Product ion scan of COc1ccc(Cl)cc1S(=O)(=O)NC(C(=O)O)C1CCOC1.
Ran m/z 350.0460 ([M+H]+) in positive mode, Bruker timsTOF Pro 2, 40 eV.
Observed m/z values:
Strong (above 30% of base peak): 77.0386 111.0001 113.0157 204.9726
Medium (5-30%): 82.0650 83.0492 100.0764 141.0102 157.0060
